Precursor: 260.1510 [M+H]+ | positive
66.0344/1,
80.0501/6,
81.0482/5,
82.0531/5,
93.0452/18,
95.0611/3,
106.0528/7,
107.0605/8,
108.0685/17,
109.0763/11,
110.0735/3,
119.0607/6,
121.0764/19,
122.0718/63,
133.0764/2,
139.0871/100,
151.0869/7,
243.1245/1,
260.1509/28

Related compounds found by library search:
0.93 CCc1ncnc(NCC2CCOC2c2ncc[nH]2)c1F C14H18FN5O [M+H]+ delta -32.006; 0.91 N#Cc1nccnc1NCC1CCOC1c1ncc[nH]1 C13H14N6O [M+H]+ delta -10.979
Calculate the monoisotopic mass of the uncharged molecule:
259.1433
MolecularFormula:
C13H17N5O
Give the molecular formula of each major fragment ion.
139.0871 C7H11N2O+, 122.0718 C6H8N3+, 121.0764 C7H9N2+
Q: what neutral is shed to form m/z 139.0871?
C6H7N3
Can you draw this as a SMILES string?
Cc1ccnc(NCC2CCOC2c2ncc[nH]2)n1
Which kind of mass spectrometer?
Bruker timsTOF Pro 2
Energy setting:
stepped 20/40/60 eV
Collision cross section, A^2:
156.8
